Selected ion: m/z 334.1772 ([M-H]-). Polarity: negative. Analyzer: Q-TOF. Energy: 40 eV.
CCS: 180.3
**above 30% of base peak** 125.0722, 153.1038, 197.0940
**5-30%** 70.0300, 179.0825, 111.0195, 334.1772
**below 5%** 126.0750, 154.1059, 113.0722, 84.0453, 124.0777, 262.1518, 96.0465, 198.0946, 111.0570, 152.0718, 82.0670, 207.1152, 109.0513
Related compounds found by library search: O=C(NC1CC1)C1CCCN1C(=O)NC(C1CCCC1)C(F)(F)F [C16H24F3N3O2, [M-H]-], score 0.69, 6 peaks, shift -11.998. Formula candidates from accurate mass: C17H25N3O4 (-0.1 ppm), C10H22FN9O3 (+4.5 ppm), C17H28ClF2NO (+5.2 ppm), C16H30ClNO4 (-5.5 ppm); 27 CHNOPSFCl formulas within 10 ppm. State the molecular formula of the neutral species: C17H25N3O4. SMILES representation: CCc1noc(CC)c1CNC(=O)C1CCC(C(=O)O)N1C1CC1.
